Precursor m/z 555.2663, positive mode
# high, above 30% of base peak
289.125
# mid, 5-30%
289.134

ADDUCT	[2M+Na]+
NEUTRAL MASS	266.1379
FORMULA	C12H18N4O3
INSTRUMENT	Bruker timsTOF Pro 2
COLLISION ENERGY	40 eV
CCS	233.3
